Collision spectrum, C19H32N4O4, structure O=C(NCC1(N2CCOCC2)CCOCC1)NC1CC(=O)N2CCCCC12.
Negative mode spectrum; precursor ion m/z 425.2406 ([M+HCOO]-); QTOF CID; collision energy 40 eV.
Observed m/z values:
strong (>30%): 155.082 242.151 379.235
medium (5-30%): 112.076
weak (<5%): 151.086 243.160
